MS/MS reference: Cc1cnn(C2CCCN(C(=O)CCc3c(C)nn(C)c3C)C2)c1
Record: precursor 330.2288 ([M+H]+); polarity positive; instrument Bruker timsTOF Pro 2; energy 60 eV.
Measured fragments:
large (> 30 %): 84.081 123.093
medium (5–30 %): 111.092
small (≤ 5 %): 82.065 165.103
CCS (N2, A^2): 172.8
